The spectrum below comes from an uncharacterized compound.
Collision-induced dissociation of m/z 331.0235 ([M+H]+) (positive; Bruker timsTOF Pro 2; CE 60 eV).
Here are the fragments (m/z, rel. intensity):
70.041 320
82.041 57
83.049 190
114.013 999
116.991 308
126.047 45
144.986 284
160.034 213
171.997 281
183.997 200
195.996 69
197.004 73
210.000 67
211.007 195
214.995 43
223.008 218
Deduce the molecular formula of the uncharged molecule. C12H9ClF2N4OS. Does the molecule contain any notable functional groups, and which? thioether; benzene ring; aryl fluoride; aryl chloride. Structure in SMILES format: FCCn1ncnc1CSc1nc2cc(F)cc(Cl)c2o1. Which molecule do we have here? 7-chloro-5-fluoro-2-({[1-(2-fluoroethyl)-1H-1,2,4-triazol-5-yl]methyl}sulfanyl)-1,3-benzoxazole.
